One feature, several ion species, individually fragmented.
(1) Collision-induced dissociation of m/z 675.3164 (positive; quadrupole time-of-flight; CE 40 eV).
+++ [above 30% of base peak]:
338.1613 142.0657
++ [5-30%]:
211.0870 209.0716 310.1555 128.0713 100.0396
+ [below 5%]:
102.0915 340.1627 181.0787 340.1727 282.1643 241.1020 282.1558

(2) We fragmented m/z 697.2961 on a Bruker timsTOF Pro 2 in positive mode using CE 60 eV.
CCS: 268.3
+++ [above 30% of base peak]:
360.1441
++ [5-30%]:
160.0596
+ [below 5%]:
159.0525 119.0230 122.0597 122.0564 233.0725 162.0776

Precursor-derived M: 337.1546 from 675.3164 as [2M+H]+; 337.1534 from 697.2961 as [2M+Na]+.
FORMULA: C18H19N5O2
FRAGMENTS: from the [2M+Na]+ precursor, 360.1441 C18H19N5NaO2+
NAME: 6-{[4-(3-methoxypyrrolidine-1-carbonyl)-1H-1,2,3-triazol-1-yl]methyl}quinoline
SMILES: O(C)C1CCN(C(=O)c2cn(Cc3ccc4ncccc4c3)nn2)C1
